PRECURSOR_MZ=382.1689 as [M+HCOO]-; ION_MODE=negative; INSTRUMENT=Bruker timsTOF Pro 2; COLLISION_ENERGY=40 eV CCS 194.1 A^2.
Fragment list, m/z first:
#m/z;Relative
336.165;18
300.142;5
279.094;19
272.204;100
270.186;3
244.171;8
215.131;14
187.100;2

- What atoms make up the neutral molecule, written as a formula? C18H27NO3S
- Functional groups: amide; benzene ring
- Identify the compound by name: N-[2,2-dimethyl-1-(3-methylphenyl)propyl]-1,1-dioxo-1lambda6-thiane-4-carboxamide
- Structure, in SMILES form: Cc1cccc(C(NC(=O)C2CCS(=O)(=O)CC2)C(C)(C)C)c1
